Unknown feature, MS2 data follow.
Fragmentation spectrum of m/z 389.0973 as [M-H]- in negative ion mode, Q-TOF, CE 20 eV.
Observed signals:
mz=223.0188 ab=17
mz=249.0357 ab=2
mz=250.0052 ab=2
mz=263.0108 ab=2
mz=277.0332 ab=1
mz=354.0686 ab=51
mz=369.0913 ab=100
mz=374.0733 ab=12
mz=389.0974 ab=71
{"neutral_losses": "CH3 (a methyl radical) to 374.0733; FH (hydrogen fluoride) to 369.0913", "formula": "C19H19FN2O4S", "rdbe": "11", "name": "5-(1-fluoro-2-phenylethyl)-3-[(4-methanesulfonyl-3-methoxyphenyl)methyl]-1,2,4-oxadiazole", "smiles": "COc1cc(Cc2noc(C(F)Cc3ccccc3)n2)ccc1S(C)(=O)=O"}
